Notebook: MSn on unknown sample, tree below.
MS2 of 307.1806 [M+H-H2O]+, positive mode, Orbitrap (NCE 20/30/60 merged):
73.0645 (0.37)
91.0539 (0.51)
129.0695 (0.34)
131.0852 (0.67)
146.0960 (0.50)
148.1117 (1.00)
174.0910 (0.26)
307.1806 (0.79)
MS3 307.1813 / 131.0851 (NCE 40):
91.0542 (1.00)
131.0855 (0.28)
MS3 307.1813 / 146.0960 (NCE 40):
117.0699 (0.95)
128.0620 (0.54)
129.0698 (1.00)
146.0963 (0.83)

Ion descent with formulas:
C20H23N2O+, minus C10H12N2O gives C10H11+
C20H23N2O+, minus C10H11NO gives C10H12N+
Neutral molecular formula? C20H24N2O2. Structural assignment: CC(O)c1ccc(CNC(=O)N2CCC(c3ccccc3)C2)cc1.
